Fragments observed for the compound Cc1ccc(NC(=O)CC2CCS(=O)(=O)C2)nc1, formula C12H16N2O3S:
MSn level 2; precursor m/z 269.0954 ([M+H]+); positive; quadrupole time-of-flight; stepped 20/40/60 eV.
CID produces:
Intense (>30%): 109.077 269.096
Moderate (5-30%): 92.050 133.033 147.092 161.028 175.088 251.086
Faint (<5%): 135.056
Collision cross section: 158.1
